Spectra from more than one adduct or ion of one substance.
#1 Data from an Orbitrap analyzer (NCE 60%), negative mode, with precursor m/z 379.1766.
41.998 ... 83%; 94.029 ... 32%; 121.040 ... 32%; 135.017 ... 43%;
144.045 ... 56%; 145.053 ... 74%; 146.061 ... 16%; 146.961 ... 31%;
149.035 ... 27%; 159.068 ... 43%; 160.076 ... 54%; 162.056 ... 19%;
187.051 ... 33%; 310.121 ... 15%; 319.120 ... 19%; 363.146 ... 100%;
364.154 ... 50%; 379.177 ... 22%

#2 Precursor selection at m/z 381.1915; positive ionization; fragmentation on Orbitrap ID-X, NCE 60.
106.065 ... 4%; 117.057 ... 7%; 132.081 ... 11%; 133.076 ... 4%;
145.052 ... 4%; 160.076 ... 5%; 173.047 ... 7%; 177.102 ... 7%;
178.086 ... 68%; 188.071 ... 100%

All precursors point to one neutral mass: 380.1839 from 379.1766 as [M-H]-, 380.1842 from 381.1915 as [M+H]+.
Which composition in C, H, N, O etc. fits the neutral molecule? C21H24N4O3
Which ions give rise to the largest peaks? from the [M-H]- precursor, 364.154 C20H20N4O3-, 363.146 C20H19N4O3-, 160.076 C10H10NO-, 144.045 C9H6NO-, 41.998 CNO-
Compound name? 3,3-dimethyl-N-{[6-(morpholin-4-yl)pyridin-2-yl]methyl}-2-oxo-2,3-dihydro-1H-indole-6-carboxamide
Structural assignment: CC1(C)C(=O)Nc2cc(C(=O)NCc3cccc(N4CCOCC4)n3)ccc21
